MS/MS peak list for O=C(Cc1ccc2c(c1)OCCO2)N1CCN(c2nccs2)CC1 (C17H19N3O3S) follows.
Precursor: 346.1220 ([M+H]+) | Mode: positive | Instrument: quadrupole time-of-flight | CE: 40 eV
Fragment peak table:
tall [over 30%] | 149.0603 [C9H9O2+],170.0754 [C7H12N3S+]
medium [5 to 30%] | 127.0332 [C5H7N2S+]
short [up to 5%] | 101.0177 [C3H5N2S+],121.0658 [C8H9O+],123.0448 [C7H7O2+],153.0483 [C7H9N2S+]
Ion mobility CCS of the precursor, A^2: 171.9
